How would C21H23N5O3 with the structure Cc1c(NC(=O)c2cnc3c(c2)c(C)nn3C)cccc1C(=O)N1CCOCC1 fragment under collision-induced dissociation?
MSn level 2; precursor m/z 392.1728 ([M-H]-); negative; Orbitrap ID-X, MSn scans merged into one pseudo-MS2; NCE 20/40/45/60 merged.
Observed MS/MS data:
MZ,Abund
41.9984,34
106.0663,8
131.0377,10
132.0455,92
146.0717,22
176.0352,25
201.0668,2
245.0929,100
246.0909,3
260.1066,20
261.1144,5
305.1042,2
374.1620,38
392.1728,42
